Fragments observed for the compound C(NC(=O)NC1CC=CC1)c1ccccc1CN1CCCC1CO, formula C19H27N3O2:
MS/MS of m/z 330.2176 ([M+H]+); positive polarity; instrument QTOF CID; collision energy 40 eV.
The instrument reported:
84.0810;3[C5H10N+] 91.0546;10[C7H7+] 93.0702;15[C7H9+] 100.0760;6[C5H10NO+] 105.0703;19[C8H9+]
118.0656;6[C8H8N+] 119.0494;6[C8H7O+] 120.0811;100[C8H10N+] 146.0604;73[C9H8NO+] 204.1391;19[C13H18NO+]
229.1339;3[C14H17N2O+] 247.1449;43[C14H19N2O2+]
CCS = 179.7
